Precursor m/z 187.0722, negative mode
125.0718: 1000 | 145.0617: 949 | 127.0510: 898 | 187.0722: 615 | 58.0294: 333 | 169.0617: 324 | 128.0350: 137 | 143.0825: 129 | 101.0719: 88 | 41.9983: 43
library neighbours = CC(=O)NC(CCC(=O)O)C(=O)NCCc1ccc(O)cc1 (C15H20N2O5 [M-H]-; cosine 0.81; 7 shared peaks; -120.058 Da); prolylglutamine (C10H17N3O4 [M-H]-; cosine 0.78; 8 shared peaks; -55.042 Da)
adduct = [M-H]-
formula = C7H12N2O4
fragments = 145.0617 C5H9N2O3-; 127.0510 C5H7N2O2-; 125.0718 C6H9N2O-
diagnostic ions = 41.9983 = cyanate
np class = Amino acids and Peptides / Small peptides
groups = carboxylic acid; amide
smiles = CC(=O)NC(CCC(N)=O)C(=O)O
name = N-Acetyl-L-glutamine
reported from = Caenorhabditis elegans
instrument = Orbitrap ID-X
collision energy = NCE 20%
